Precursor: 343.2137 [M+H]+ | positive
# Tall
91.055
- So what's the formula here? C19H26N4O2
- Determine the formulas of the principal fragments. 91.055 C7H7+
- Functional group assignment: tertiary amine; urea; benzene ring; pyrrolidine
- Predicted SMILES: CCc1noc(C)c1NC(=O)NC1CN(Cc2ccccc2)CC1C
- Instrument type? Bruker timsTOF Pro 2
- Energy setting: 60 eV
- Collision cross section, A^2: 185.1
